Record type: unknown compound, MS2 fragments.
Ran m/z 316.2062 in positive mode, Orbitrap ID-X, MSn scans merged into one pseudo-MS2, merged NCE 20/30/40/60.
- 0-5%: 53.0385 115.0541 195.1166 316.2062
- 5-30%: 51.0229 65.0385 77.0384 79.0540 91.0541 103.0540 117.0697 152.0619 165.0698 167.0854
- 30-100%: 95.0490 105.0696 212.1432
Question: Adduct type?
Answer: [M+H]+
Question: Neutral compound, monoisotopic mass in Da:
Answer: 315.1987
Question: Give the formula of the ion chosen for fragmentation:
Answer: C23H26N+
Question: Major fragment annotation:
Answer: 212.1432 C15H18N+, 105.0696 C8H9+, 51.0229 C4H3+
Question: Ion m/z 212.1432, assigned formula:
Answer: C15H18N+
Question: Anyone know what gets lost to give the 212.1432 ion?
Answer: C8H8
Question: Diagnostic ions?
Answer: 91.0541 = benzyl/tropylium; 77.0384 = phenyl
Question: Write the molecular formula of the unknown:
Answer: C23H25N
Question: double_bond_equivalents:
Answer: 12
Question: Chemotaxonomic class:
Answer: Diphenylmethanes
Question: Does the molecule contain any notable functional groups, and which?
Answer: secondary amine; benzene ring
Question: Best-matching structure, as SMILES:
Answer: CC(NCCC(c1ccccc1)c1ccccc1)c1ccccc1
Question: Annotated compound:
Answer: fendiline
